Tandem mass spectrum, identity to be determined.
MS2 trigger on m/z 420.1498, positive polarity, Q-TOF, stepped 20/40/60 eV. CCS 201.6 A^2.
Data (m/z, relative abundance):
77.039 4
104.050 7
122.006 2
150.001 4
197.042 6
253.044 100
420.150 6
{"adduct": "[M+H]+", "neutral_mass": "419.1416", "precursor_ion": "C22H22N5O2S+", "fragments": "253.044 C14H9N2OS+, 77.039 C6H5+", "diagnostic_ions": "77.039 = phenyl", "formula": "C22H21N5O2S", "rdbe": "15", "groups": "amide, benzene ring, piperidine, thiophene, pyrazole", "smiles": "Cc1noc(C2CCCN(C(=O)c3cn(-c4ccccc4)nc3-c3cccs3)C2)n1"}
